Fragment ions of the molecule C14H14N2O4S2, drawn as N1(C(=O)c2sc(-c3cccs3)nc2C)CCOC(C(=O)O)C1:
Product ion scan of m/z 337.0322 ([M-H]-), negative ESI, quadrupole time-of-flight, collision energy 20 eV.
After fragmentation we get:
<peaks>
	70.9948  6
	86.0247  2 "C3H4NO2-"
	179.9945  95 "C8H6NS2-"
	223.9844  6
	293.0455  6
	337.0330  100 "C14H13N2O4S2-"
</peaks>
Ion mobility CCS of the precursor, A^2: 187.5
